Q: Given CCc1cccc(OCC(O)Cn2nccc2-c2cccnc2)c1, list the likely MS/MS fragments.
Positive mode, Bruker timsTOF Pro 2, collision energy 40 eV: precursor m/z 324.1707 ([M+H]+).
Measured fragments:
```text
105.0705;0.027 C8H9+
131.0628;0.029
146.0720;0.105 C8H8N3+
158.0717;1.000 C9H8N3+
184.0876;0.040 C11H10N3+
186.1034;0.274 C11H12N3+
202.0982;0.633 C11H12N3O+
324.1720;0.048 C19H22N3O2+
```
CCS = 171.5
